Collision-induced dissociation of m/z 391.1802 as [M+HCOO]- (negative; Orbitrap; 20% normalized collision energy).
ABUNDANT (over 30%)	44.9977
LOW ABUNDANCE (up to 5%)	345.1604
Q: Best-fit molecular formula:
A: C18H26N4OS
Q: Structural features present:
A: urea; benzene ring; piperidine; thiazole
Q: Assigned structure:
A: CC(C)(C)NC(=O)NCC1CCN(c2nc3ccccc3s2)CC1
